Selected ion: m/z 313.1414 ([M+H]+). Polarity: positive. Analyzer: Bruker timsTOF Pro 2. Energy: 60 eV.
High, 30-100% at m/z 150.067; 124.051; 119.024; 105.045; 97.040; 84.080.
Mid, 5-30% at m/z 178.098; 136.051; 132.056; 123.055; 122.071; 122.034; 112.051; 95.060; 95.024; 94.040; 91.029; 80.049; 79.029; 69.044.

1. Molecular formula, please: C15H16N6O2
2. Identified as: 4-cyano-N-[1-(3-oxo-3,4-dihydropyrazin-2-yl)piperidin-3-yl]-1H-pyrrole-2-carboxamide
3. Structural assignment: N#Cc1c[nH]c(C(=O)NC2CCCN(c3ncc[nH]c3=O)C2)c1
